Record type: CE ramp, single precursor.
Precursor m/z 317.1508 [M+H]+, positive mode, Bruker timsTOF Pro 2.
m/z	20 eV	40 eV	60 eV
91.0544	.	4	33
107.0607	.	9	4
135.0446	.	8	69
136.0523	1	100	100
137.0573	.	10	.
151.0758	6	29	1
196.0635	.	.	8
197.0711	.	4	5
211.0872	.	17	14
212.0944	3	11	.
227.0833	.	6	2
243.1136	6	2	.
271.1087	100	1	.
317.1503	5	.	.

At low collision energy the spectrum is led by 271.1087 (C15H15N2O3+); at high energy, 136.0523 (C8H8O2+) takes over.
{"fragments": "271.1087 C15H15N2O3+; 212.0944 C13H12N2O+; 211.0872 C13H11N2O+; 151.0758 C9H11O2+; 136.0523 C8H8O2+; 135.0446 C8H7O2+; 91.0544 C7H7+", "formula": "C17H20N2O4", "smiles": "CCOC(=O)c1ccc(NCc2cccc(OC)c2OC)cn1"}
